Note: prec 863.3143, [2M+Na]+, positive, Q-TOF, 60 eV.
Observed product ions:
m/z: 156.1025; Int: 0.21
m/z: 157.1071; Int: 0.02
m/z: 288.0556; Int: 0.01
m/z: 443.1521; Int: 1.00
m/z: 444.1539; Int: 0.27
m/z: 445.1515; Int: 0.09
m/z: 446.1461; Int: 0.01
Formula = C23H24N4O2S
Rdbe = 14
Smiles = O=C(CCCSc1nnc(-c2ccccc2)c(-c2ccccc2)n1)N1CCOCC1
